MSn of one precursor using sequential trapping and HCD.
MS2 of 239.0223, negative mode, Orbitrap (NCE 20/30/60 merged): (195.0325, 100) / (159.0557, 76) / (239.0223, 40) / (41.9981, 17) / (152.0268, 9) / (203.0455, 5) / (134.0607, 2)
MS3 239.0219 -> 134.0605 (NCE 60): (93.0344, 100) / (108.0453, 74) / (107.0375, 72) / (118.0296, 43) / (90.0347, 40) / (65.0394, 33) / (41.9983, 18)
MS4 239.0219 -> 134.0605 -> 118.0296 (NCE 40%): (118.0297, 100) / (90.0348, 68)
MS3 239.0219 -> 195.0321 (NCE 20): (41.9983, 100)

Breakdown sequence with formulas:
C10H8ClN2O3- -(C2ClNO2)-> C8H8NO- -(CH4)-> C7H4NO-
C10H8ClN2O3- -(CO2)-> C9H8ClN2O-
1. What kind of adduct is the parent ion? [M-H]-
2. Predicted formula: C10H9ClN2O3
3. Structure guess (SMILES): c1cc(Cl)c(N2CCNC2=O)cc1C(=O)O
4. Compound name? 4-chloro-3-(2-oxoimidazolidin-1-yl)benzoic acid
